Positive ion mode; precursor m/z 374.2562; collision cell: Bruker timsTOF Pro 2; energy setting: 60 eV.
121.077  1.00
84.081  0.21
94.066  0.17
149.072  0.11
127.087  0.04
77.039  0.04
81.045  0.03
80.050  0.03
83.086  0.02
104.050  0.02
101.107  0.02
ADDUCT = [M+H]+
CANDIDATE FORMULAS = C17H32FN5O3 (0.0 ppm), C20H31N5O2 (+3.1 ppm), C19H35NO6 (+6.7 ppm), C18H30F3N5 (+9.6 ppm); 19 CHNOPSFCl formulas within 10 ppm
FORMULA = C20H31N5O2
FRAGMENTS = 121.077 C7H9N2+, 94.066 C6H8N+, 84.081 C5H10N+
NAME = 3-cyclohexyl-1-[1-(4,5,6,7-tetrahydro-1H-indazole-5-carbonyl)piperidin-4-yl]urea
SMILES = O=C(NC1CCCCC1)NC1CCN(C(=O)C2CCc3[nH]ncc3C2)CC1
